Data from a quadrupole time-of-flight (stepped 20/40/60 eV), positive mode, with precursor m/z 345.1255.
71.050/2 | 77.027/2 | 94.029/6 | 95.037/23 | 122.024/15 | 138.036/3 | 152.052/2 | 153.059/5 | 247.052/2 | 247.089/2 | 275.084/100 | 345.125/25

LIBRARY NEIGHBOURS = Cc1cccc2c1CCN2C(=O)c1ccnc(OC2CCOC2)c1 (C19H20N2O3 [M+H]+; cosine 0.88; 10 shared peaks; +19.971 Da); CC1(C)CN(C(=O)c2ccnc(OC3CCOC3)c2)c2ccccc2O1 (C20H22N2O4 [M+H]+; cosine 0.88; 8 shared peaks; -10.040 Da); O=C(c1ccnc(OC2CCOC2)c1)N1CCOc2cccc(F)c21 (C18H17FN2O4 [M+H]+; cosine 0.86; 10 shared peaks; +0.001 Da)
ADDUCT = [M+H]+
FORMULA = C18H17FN2O4
GROUPS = amide, benzene ring, pyridine, aryl fluoride
SMILES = O=C(c1ccnc(OC2CCOC2)c1)N1CCOc2ccc(F)cc21
